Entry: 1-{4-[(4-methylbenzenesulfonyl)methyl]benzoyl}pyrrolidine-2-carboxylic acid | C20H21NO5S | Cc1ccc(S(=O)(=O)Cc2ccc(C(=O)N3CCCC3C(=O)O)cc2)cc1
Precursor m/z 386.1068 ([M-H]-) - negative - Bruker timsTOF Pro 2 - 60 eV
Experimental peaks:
major, 30-100%: [63.963	91.055	155.018]
moderate, 5-30%: [90.048	107.050]
minor, 0-5%: [154.009]
